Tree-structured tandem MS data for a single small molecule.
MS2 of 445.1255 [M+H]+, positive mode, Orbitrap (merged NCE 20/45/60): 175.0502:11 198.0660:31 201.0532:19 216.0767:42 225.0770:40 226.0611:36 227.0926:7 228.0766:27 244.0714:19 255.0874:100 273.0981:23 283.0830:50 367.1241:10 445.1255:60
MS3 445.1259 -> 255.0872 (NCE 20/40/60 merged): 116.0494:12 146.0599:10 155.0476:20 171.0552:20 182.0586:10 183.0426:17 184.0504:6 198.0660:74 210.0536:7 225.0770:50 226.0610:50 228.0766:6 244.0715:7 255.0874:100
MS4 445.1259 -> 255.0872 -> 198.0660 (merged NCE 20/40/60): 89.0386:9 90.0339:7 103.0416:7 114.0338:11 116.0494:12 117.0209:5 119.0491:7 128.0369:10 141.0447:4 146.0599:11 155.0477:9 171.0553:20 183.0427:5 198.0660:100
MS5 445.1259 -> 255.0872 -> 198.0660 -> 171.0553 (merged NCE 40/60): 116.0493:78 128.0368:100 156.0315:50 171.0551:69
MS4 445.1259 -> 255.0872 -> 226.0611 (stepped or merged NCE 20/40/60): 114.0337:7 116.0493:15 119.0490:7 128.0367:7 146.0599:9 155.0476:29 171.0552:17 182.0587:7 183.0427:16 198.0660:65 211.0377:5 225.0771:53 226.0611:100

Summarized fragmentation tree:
C22H17N6O5+ -(C9H6N2O3)-> C13H11N4O2+ -(CH3N)-> C12H8N3O2+
1. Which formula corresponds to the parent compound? C22H16N6O5
2. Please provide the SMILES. COc1ccc(-n2ncc3c(=O)n(Cc4nc(-c5ccc6c(c5)OCO6)no4)cnc32)cc1
